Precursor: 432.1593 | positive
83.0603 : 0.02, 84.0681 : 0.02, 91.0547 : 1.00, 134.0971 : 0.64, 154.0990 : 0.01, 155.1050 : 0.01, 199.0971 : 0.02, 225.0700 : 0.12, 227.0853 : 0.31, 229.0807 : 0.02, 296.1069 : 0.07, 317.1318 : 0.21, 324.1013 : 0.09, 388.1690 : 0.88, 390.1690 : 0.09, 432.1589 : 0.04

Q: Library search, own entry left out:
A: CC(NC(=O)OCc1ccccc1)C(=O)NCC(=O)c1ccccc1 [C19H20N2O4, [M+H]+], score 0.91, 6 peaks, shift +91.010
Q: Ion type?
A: [M+H]+
Q: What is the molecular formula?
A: C21H25N3O5S
Q: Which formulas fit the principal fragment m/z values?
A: 388.1690 C20H26N3O3S+; 324.1013 C14H18N3O4S+; 134.0971 C9H12N+; 91.0547 C7H7+
Q: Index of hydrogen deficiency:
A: 11
Q: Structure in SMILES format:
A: CC(NC(=O)OCc1ccccc1)C(=O)N1CCN(S(=O)(=O)c2ccccc2)CC1
Q: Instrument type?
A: Bruker timsTOF Pro 2
Q: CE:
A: 20 eV
Q: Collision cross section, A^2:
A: 200.2
